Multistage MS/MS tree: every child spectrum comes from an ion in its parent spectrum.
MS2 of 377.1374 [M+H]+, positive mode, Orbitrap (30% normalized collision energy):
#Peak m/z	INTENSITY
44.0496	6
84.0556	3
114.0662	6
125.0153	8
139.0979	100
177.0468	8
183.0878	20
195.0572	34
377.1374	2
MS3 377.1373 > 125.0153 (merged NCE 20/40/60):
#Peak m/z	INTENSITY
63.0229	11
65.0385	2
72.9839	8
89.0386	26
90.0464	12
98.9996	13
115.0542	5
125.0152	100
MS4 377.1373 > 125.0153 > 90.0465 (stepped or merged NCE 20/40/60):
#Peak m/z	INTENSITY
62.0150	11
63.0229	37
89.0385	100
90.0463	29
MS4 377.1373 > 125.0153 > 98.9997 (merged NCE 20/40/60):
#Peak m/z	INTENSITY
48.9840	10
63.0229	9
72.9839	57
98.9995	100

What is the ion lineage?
C18H22ClN4O3+ -(C11H16N4O3)-> C7H6Cl+ -(Cl)-> C7H6+
C18H22ClN4O3+ -(C11H16N4O3)-> C7H6Cl+ -(C2H2)-> C5H4Cl+
Formula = C18H21ClN4O3
Smiles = Cc1nnc2n1CC(C(=O)O)N(C(=O)CC(C)Cc1ccc(Cl)cc1)C2
